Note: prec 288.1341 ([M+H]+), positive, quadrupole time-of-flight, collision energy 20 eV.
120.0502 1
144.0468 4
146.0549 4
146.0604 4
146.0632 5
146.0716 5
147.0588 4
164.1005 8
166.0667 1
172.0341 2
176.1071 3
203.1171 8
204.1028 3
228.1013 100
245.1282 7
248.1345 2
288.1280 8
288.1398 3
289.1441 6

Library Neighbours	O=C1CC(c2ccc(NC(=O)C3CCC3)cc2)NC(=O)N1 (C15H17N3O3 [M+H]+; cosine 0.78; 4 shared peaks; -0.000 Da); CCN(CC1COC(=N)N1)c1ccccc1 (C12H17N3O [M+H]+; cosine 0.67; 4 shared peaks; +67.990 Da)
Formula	C15H17N3O3
Smiles	CC1CC1C(=O)Nc1ccc(C2CC(=O)NC(=O)N2)cc1
Name	N-[4-(2,6-dioxo-1,3-diazinan-4-yl)phenyl]-2-methylcyclopropane-1-carboxamide
